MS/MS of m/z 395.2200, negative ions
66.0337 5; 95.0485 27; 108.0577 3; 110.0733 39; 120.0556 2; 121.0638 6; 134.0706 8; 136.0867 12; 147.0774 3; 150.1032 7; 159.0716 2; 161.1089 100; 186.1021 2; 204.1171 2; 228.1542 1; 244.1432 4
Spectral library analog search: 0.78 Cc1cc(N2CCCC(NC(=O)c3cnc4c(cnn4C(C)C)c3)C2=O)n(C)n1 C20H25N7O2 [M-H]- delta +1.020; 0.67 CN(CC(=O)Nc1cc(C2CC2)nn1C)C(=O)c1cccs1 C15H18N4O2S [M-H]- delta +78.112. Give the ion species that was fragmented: [M-H]-. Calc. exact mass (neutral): 396.2274. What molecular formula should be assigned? C21H28N6O2. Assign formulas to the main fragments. 244.1432 C14H18N3O-, 161.1089 C10H13N2-, 150.1032 C8H12N3-, 136.0867 C7H10N3-, 134.0706 C7H8N3-, 110.0733 C5H8N3-, 108.0577 C5H6N3-, 66.0337 C4H4N-. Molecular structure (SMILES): Cc1cc(N2CCCC(NC(=O)c3ccnc(N4CCC(C)C4)c3)C2=O)n(C)n1. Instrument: Bruker timsTOF Pro 2. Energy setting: 60 eV. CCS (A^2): 209.8.
